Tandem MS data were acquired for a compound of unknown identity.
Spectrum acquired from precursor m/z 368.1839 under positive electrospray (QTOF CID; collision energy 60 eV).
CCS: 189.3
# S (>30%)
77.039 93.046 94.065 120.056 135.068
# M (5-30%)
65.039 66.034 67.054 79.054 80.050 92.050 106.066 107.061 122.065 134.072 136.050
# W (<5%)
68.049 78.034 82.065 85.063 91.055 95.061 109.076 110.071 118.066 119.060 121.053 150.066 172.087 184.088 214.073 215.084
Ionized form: [M+H]+. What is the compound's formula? C18H21N7O2. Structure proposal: Cc1ccnc(-c2noc(C3CCc4nnn(C5CCOCC5)c4C3)n2)n1. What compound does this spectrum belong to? 6-[3-(4-methylpyrimidin-2-yl)-1,2,4-oxadiazol-5-yl]-1-(oxan-4-yl)-4,5,6,7-tetrahydro-1H-1,2,3-benzotriazole.
